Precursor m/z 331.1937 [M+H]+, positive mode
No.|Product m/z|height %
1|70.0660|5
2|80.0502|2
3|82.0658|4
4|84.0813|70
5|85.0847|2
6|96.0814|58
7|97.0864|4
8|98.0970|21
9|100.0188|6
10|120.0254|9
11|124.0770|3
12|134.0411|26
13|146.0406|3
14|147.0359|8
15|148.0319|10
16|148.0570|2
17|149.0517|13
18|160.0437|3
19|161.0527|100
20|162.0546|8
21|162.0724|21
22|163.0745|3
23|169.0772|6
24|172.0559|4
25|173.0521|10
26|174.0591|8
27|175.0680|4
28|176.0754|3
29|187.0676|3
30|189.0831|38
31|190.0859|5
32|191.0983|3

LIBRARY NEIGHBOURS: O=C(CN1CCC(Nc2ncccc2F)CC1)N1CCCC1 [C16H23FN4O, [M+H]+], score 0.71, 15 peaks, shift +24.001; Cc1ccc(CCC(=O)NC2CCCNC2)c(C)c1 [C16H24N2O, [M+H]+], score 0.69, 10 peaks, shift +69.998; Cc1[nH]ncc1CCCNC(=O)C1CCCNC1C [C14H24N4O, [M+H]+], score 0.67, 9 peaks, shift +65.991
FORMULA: C18H23FN4O
FRAGMENTS: 189.0831 C11H10FN2+; 162.0724 C10H9FN+; 161.0527 C9H6FN2+; 149.0517 C8H6FN2+; 134.0411 C8H5FN+; 98.0970 C6H12N+; 96.0814 C6H10N+; 84.0813 C5H10N+
SMILES: N#Cc1cc(F)ccc1NC1CCN(CC(=O)N2CCCC2)CC1
INSTRUMENT: Bruker timsTOF Pro 2
COLLISION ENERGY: 60 eV
CCS: 183.1
